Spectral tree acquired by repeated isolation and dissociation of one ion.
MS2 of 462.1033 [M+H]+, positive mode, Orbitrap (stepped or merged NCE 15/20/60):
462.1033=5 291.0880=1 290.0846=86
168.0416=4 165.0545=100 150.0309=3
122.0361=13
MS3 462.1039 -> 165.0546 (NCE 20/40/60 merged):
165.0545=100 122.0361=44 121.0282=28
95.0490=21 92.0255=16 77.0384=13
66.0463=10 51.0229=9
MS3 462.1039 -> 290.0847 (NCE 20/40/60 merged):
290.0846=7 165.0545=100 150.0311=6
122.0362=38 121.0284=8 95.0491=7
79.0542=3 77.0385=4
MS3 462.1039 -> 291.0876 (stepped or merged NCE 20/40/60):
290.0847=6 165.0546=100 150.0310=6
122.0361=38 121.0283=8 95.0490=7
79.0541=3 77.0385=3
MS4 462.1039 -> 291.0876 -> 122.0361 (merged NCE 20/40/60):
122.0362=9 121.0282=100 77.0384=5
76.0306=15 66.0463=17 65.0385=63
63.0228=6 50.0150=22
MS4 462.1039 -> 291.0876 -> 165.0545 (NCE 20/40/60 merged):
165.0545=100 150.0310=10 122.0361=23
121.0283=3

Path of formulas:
C22H24NO6S2+ -(C13H15NO3S2)-> C9H9O3+
C22H24NO6S2+ -(C7H8O3S)-> C15H16NO3S+
Chemical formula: C22H23NO6S2
Structure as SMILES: COc1ccc(S(=O)(=O)C(CNC(=O)c2cccc(OC)c2OC)c2cccs2)cc1
